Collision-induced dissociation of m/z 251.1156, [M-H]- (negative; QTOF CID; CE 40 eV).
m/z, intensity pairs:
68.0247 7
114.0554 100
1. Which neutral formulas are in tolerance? C11H16N4O3 (+2.5 ppm), C9H18F2N4S (+3.4 ppm), C9H21N2O4P (-4.0 ppm), C9H13FN8 (-7.3 ppm), C10H20O7 (+7.8 ppm); 11 CHNOPSFCl formulas within 10 ppm
2. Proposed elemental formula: C11H16N4O3
3. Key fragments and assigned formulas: 114.0554 C5H8NO2-, 68.0247 C2H2N3-
4. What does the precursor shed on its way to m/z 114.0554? C6H7N3O
5. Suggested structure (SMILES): C1CCN(C(=O)CCCn2cncn2)C1C(=O)O
